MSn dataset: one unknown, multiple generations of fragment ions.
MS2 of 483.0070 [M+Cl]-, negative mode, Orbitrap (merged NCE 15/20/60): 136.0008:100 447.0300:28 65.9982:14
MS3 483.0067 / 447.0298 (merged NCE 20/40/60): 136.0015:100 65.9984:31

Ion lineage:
C17H15ClF3N2O5S2-, minus ClH gives C17H14F3N2O5S2-
formula	C17H15F3N2O5S2
smiles	COc1ccc(NS(=O)(=O)c2cc(-c3cc(C(F)(F)F)on3)sc2C)cc1OC
